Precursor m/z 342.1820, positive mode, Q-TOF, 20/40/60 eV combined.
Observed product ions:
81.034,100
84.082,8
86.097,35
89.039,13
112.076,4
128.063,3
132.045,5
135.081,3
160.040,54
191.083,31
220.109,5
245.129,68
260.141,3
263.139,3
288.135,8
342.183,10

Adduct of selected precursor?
[M+H]+
Candidate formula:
C19H23N3O3
State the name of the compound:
3-({[cyclobutyl(methyl)carbamoyl]amino}methyl)-N-[(furan-2-yl)methyl]benzamide
SMILES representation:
CN(C(=O)NCc1cccc(C(=O)NCc2ccco2)c1)C1CCC1
